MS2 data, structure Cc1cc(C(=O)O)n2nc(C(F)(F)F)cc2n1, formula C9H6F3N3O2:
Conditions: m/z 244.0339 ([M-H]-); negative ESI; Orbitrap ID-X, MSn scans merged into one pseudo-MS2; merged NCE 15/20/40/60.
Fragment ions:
65.014 | 0.254
104.038 | 0.043
105.046 | 0.032
112.019 | 0.026
131.049 | 0.100 <C7H5N3->
132.025 | 0.118
152.031 | 0.044
160.013 | 0.023
174.028 | 0.097
200.043 | 1.000 <C8H5F3N3->
